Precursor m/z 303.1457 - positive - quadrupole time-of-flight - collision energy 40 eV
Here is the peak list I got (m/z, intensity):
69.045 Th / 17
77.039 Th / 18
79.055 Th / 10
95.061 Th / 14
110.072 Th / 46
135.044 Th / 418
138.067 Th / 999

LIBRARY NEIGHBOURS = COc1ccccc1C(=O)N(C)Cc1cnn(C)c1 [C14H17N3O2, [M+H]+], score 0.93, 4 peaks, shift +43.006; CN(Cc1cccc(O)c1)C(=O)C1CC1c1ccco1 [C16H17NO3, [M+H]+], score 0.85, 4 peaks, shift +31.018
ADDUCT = [M+H]+
FORMULA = C15H18N4O3
DIAGNOSTIC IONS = 135.044 = methylenedioxybenzyl or methoxybenzoyl
GROUPS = urea; benzene ring; pyrazole
SMILES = Cc1cc(NC(=O)N(C)Cc2ccc3c(c2)OCO3)n(C)n1
NAME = 3-[(1,3-dioxaindan-5-yl)methyl]-1-(1,3-dimethyl-1H-pyrazol-5-yl)-3-methylurea
